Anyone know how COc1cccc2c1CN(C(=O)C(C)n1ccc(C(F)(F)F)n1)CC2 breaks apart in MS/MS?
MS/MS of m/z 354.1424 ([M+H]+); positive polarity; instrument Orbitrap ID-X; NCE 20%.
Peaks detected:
> 30 %: 354.142 [C17H19F3N3O2+], 190.123 [C12H16NO+], 162.091 [C10H12NO+] | 5–30 %: 336.132 [C17H17F3N3O+], 218.118 [C13H16NO2+], 200.107 [C13H14NO+], 164.107 [C10H14NO+], 163.048 [C6H6F3N2+], 147.080 [C10H11O+] | ≤ 5 %: 334.136 [C17H18F2N3O2+], 175.112, 174.091 [C11H12NO+]
